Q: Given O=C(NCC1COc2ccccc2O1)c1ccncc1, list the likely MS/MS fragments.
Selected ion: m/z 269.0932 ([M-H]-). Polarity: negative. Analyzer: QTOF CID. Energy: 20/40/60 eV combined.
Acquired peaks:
mz_values = { 108.0225, 109.0296, 121.0401, 135.0433, 269.0934 };
intensity_values = { 19, 100, 41, 3, 13 };
Ion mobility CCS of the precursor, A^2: 162.0
